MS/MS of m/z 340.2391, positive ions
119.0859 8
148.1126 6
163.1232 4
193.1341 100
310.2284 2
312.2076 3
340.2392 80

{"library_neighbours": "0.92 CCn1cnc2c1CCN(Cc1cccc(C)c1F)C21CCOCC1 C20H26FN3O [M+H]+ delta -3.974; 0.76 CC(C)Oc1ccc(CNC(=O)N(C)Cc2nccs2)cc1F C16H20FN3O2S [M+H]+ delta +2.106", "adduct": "[M+H]+", "candidate_formulas": "C13H31ClFN7 (+1.4 ppm), C21H29N3O (+2.2 ppm), C13H33N5O3S (+4.2 ppm), C14H34N3O4P (+9.2 ppm); 17 CHNOPSFCl formulas within 10 ppm", "formula": "C21H29N3O", "smiles": "C12(CCOCC1)c1ncn(CC)c1CCN2Cc1cc(C)ccc1C", "instrument": "Bruker timsTOF Pro 2", "collision_energy": "20 eV", "ccs": "184.8"}
